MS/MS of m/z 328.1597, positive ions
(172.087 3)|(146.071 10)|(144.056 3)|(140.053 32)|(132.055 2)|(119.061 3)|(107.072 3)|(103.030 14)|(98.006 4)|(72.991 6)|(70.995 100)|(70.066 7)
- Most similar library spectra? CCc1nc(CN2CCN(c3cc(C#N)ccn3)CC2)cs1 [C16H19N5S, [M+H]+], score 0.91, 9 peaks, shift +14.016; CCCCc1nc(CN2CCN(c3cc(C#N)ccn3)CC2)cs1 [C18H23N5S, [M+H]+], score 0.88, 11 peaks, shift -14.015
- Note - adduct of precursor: [M+H]+
- Exact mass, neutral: 327.1518
- Neutral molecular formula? C17H21N5S
- Formula, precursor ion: C17H22N5S+
- Inferred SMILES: CC(C)c1nc(CN2CCN(c3cc(C#N)ccn3)CC2)cs1
- Identity: 2-(4-{[2-(propan-2-yl)-1,3-thiazol-4-yl]methyl}piperazin-1-yl)pyridine-4-carbonitrile
- Instrument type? Bruker timsTOF Pro 2
- Energy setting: 60 eV
- Collision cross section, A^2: 186.6
